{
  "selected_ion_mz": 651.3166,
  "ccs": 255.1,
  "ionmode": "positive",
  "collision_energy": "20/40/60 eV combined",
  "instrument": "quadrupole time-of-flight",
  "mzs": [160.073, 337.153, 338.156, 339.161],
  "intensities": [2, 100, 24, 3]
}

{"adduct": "[2M+Na]+", "neutral_mass": "314.1630", "formula": "C18H22N2O3", "fragments": "337.153 C18H22N2NaO3+", "smiles": "COc1cc(C)ccc1CNC(=O)NC(CO)c1ccccc1"}
